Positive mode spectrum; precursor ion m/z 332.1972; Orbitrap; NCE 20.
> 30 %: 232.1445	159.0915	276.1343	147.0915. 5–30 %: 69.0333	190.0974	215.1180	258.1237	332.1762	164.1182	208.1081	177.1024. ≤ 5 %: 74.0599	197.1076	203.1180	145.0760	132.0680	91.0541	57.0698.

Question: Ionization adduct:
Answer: [M+H]+
Question: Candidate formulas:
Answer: C9H27FN7O3P (+0.7 ppm), C18H25N3O3 (+1.0 ppm), C11H25N9OS (-1.1 ppm), C12H26N7O2P (+4.1 ppm); 14 CHNOPSFCl formulas within 5 ppm
Question: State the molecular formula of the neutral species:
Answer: C18H25N3O3
Question: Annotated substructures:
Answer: amide, aniline nitrogen, carbamate, benzene ring
Question: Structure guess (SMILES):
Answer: CC(C)(C)OC(=O)N1CC(Nc2ccccc2NC(=O)C2CC2)C1
